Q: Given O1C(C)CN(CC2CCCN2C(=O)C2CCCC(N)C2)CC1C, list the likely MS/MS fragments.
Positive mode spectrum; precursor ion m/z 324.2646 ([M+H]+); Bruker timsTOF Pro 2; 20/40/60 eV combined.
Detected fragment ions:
• 79.0541   6 = C6H7+
• 81.0699   16 = C6H9+
• 84.0808   47 = C5H10N+
• 109.0650   11 = C7H9O+
• 126.0916   5 = C7H12NO+
• 138.0918   14 = C8H12NO+
• 164.1075   7 = C10H14NO+
• 192.1389   99 = C12H18NO+
• 199.1811   21 = C11H23N2O+
• 209.1653   26 = C12H21N2O+
• 307.2383   20 = C18H31N2O2+
• 324.2649   100 = C18H34N3O2+
